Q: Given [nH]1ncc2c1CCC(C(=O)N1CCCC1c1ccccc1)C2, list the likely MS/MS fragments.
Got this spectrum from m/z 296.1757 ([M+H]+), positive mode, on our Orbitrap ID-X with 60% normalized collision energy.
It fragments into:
67.0540 2 C5H7+
70.0648 5 C4H8N+
80.0491 3 C5H6N+
81.0444 4 C4H5N2+
81.0570 4 C5H7N+
91.0539 44 C7H7+
94.0648 25 C6H8N+
95.0488 2 C6H7O+
104.0491 3 C7H6N+
116.0617 7 C9H8+
121.0757 100 C7H9N2+
129.0695 9 C10H9+
131.0852 41 C10H11+
149.0706 5 C8H9N2O+
